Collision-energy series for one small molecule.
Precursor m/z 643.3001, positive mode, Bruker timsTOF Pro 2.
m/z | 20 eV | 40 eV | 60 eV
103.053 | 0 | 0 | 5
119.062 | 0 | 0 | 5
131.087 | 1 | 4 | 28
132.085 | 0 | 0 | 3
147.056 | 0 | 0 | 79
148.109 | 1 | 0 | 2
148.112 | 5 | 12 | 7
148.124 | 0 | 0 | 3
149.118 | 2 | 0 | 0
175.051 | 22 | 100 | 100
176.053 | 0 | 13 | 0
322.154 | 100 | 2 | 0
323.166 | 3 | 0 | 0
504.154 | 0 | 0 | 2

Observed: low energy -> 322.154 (C19H20N3O2+) base peak; high energy -> 175.051 (C9H7N2O2+) base peak.
Q: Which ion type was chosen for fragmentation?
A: [2M+H]+
Q: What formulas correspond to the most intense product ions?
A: 322.154 C19H20N3O2+; 175.051 C9H7N2O2+; 148.112 C10H14N+; 147.056 C8H7N2O+; 131.087 C10H11+
Q: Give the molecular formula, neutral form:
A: C19H19N3O2
Q: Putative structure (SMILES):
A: Cc1ccn(CC(=O)NCC2(c3ccccc3)CC2)c(=O)c1C#N
